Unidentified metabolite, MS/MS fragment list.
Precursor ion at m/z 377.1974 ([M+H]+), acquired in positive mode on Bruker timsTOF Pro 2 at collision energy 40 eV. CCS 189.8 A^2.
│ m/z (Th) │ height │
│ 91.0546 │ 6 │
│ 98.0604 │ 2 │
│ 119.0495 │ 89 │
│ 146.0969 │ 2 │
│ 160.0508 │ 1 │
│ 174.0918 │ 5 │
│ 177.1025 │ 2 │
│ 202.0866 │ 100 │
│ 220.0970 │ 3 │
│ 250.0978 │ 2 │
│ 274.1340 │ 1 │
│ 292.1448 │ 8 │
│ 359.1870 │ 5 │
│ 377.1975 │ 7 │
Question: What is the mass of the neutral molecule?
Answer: 376.1899
Question: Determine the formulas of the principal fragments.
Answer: 292.1448 C18H18N3O+, 202.0866 C12H12NO2+, 119.0495 C8H7O+
Question: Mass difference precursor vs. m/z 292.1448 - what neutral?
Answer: C4H7NO
Question: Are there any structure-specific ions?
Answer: 91.0546 = benzyl/tropylium
Question: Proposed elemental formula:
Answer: C22H24N4O2
Question: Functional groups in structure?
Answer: amide; lactam; benzene ring; imidazole
Question: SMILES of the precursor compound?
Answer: CCCn1c(NC(=O)c2cccc(CN3CCCC3=O)c2)nc2ccccc21
Question: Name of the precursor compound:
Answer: 3-[(2-oxopyrrolidin-1-yl)methyl]-N-(1-propyl-1H-1,3-benzodiazol-2-yl)benzamide
